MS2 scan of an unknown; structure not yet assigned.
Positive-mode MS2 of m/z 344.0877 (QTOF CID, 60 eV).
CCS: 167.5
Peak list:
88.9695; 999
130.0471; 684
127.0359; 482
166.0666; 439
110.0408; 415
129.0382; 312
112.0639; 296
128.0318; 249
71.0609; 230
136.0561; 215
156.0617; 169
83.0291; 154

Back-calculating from [M+H]+, 344.0877 - 1.0073 yields a neutral mass of 343.0804 Da.
We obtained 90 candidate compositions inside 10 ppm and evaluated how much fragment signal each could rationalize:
C14H15F2N3O3S +0.6 ppm, 100%
C11H16F3N3O4S -2.7 ppm, 100%
C8H16F2N7O2PS +3.6 ppm, 100%
C17H14FN3O2S +3.9 ppm, 85%
C12H20F2NO4PS -4.2 ppm, 89%
Coverage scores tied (C14H15F2N3O3S, C11H16F3N3O4S); formula set to C14H15F2N3O3S (+0.6 ppm, RDBE 8).
Peak-by-peak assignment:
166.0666 C9H9FNO+, loss of C5H7FN2O2S
156.0617 C8H8F2N+, loss of C6H8N2O3S
136.0561 C8H7FN+, loss of C6H9FN2O3S
130.0471 C6H6F2N+, loss of C8H10N2O3S
128.0318 C6H4F2N+, loss of C8H12N2O3S
112.0639 C5H8N2O+, loss of C9H8F2NO2S
71.0609 C3H7N2+, loss of C11H9F2NO3S
Which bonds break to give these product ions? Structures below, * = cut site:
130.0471 *Nc1c(F)cccc1F
128.0318 *Nc1c(F)cccc1F
112.0639 *Cc1nc(CC)no1
The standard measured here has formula C14H15F2N3O3S and structure CCc1noc(CS(=O)C(C)C(=O)Nc2c(F)cccc2F)n1.
